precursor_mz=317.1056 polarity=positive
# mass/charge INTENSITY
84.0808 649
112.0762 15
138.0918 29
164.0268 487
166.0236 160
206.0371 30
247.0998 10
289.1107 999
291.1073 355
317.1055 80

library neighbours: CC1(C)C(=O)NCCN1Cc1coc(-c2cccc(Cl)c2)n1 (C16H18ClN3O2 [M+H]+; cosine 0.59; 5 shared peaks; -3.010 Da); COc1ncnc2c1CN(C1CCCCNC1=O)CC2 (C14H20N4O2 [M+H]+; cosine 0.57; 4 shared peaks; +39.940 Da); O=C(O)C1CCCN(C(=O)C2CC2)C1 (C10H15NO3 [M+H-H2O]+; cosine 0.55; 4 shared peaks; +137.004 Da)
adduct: [M+H-NH3]+
neutral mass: 333.1244
candidate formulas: C8H22ClFN7O2P (+1.1 ppm), C12H23ClF3N3S (-1.4 ppm), C17H20ClN3O2 (+1.4 ppm), C13H24N3O3PS (-8.2 ppm); 57 CHNOPSFCl formulas within 10 ppm
formula: C17H20ClN3O2
neutral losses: CO (carbon monoxide) to 289.1107
smiles: C(Cn1ccc2cc(Cl)ccc21)C(=O)N1CCCCC1C(N)=O
name: 1-[3-(5-chloro-1H-indol-1-yl)propanoyl]piperidine-2-carboxamide
instrument: Bruker timsTOF Pro 2
collision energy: 20 eV
ccs: 164.9
